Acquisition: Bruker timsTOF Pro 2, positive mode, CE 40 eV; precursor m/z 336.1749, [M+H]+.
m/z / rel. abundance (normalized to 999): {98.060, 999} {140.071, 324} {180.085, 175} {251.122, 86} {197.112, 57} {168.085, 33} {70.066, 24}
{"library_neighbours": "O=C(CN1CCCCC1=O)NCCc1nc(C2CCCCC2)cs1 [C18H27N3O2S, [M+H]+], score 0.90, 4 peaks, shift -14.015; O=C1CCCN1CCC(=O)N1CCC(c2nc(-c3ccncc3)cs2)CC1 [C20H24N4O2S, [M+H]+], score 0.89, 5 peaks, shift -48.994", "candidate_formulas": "C15H30NO3PS (-2.3 ppm), C11H24F3N3O5 (+2.4 ppm), C17H25N3O2S (+2.6 ppm), C11H25ClF3N5O (-7.0 ppm), C15H24F3N3S (+9.9 ppm); 37 CHNOPSFCl formulas within 10 ppm", "formula": "C17H25N3O2S", "smiles": "Cc1nc(C2CCCN(C(=O)CCN3CCCC3=O)C2)sc1C", "name": "1-{3-[3-(4,5-dimethyl-1,3-thiazol-2-yl)piperidin-1-yl]-3-oxopropyl}pyrrolidin-2-one"}
